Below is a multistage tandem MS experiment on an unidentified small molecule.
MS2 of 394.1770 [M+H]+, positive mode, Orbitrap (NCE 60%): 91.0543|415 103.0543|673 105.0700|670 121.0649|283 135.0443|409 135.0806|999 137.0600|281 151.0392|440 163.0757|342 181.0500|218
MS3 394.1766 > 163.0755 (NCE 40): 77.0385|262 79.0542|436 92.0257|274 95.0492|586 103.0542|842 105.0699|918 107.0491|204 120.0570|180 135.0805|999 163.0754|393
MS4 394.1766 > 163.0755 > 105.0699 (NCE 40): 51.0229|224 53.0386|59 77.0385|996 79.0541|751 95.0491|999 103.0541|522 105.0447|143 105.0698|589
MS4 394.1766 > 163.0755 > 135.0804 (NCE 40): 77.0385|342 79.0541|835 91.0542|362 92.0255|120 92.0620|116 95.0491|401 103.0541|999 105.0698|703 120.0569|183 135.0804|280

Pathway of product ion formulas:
C22H24N3O4+ -(C12H13N3O2)-> C10H11O2+ -(C2H2O2)-> C8H9+
C22H24N3O4+ -(C12H13N3O2)-> C10H11O2+ -(CO)-> C9H11O+
Formula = C22H23N3O4
Smiles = C=CCOc1cc(OC)ccc1C(=O)NC(C)c1nc(Cc2ccccc2)no1
